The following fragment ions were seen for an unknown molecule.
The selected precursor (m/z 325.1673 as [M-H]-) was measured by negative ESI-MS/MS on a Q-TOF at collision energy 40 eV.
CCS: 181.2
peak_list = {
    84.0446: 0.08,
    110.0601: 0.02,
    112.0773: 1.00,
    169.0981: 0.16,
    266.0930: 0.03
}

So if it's [M-H]-, the molecule itself is 325.1673 + 1.0073 = 326.1746 Da.
33 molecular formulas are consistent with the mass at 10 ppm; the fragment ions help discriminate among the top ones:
C18H22N4O2 +0.9 ppm, 100%
C11H22N10S -1.2 ppm, 100%
C10H26N6O4S +2.9 ppm, 100%
C13H23ClN8 +3.5 ppm, 100%
Explained-intensity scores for C18H22N4O2 and C11H22N10S are indistinguishable; the molecular formula is C18H22N4O2 (+0.9 ppm, RDBE 10).
Peak-by-peak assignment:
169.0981 C8H13N2O2-, loss of C10H8N2
112.0773 C6H10NO-, loss of C12H11N3O
84.0446 C4H6NO-, loss of C14H15N3O
Pieces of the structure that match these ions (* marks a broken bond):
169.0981 *N(C)C(=O)C1(C(=O)NC)CCC1
112.0773 *C1(C(=O)NC)CCC1
Spectrum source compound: CNC(=O)C1(C(=O)N(C)Cc2nc(-c3ccccc3)c[nH]2)CCC1, C18H22N4O2.
